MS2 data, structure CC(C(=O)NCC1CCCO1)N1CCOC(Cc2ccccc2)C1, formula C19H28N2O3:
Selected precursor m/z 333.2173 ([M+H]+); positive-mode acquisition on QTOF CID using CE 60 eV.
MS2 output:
113.0838 (100)
91.0544 (94)
117.0703 (67)
98.0603 (65)
204.1388 (65)
70.0651 (43)
115.0543 (32)
100.0758 (12)
112.0761 (10)
85.0885 (8)
84.0804 (6)
72.0808 (6)
105.0701 (5)
68.0493 (4)
128.0625 (4)
103.0541 (3)
88.0758 (3)
129.0703 (3)
96.0809 (2)
133.0656 (2)
